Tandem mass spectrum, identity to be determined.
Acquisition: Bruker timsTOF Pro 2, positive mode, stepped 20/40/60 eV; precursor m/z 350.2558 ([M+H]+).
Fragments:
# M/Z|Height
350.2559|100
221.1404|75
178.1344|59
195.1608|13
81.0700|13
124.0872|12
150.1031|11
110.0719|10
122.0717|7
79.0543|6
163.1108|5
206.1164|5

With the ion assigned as [M+H]+, the free molecule has mass 350.2558 - 1.0073 = 349.2485.
For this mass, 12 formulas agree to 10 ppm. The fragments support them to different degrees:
C15H32FN5O3 -1.1 ppm, 45%
C18H31N5O2 +2.1 ppm, 100%
C16H36N3O3P -2.6 ppm, 47%
C16H30F3N5 +9.1 ppm, 62%
C23H31N3 -9.4 ppm, 57%
Record: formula C18H31N5O2; mass accuracy +2.1 ppm; RDBE 6; chosen by fragment support.
Explaining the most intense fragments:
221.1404 C11H17N4O+, loss of C7H15NO
195.1608 C10H19N4+, loss of C8H13NO2
178.1344 C10H16N3+, loss of C8H16N2O2
150.1031 C8H12N3+, loss of C10H20N2O2
124.0872 C6H10N3+, loss of C12H22N2O2
122.0717 C6H8N3+, loss of C12H24N2O2
110.0719 C5H8N3+, loss of C13H24N2O2
81.0700 C6H9+, loss of C12H23N5O2
79.0543 C6H7+, loss of C12H25N5O2
The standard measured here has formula C18H31N5O2 and structure COCC1(CNC(=O)NC2CCCN(c3cc(C)nn3C)C2)CCC1.
